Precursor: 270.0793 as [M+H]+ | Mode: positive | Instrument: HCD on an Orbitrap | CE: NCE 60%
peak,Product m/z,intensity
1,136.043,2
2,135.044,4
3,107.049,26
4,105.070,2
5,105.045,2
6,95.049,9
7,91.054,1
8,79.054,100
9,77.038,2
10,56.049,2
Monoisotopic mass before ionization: 269.0722
Precursor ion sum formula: C12H16NO4S+
Assign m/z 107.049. C7H7O+
Which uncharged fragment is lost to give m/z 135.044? C4H9NO2S
Which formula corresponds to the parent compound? C12H15NO4S
Q: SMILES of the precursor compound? O=C(O)C(c1ccccc1)N1CCS(=O)(=O)CC1
